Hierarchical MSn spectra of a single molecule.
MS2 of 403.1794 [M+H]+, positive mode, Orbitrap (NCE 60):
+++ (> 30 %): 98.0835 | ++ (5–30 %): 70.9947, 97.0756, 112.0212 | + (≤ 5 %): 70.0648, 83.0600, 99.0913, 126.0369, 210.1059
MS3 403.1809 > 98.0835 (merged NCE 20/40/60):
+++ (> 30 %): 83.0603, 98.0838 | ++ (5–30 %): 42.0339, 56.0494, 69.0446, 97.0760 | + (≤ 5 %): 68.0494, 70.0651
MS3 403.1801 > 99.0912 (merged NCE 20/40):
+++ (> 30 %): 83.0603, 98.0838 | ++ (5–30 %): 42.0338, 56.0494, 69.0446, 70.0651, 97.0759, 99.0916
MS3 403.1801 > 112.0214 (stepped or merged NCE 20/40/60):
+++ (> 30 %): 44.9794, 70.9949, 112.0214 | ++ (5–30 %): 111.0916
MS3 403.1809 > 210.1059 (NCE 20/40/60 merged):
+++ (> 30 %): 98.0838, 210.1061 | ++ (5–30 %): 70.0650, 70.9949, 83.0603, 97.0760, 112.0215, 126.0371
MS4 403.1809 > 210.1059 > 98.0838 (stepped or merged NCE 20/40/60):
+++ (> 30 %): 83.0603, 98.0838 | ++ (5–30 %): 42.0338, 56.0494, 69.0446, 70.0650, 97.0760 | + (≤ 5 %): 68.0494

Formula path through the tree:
C20H27N4O3S+ -(C15H17N2O3S)-> C5H10N2+
C20H27N4O3S+ -(C15H16N2O3S)-> C5H11N2+
C20H27N4O3S+ -(C15H21N3O3)-> C5H6NS+
C20H27N4O3S+ -(C10H11NO3)-> C10H16N3S+ -(C5H6NS)-> C5H10N2+
1. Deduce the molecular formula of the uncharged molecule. C20H26N4O3S
2. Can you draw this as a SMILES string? CCOC(=O)c1ccccc1NC(=O)CN1CCN(Cc2csc(C)n2)CC1
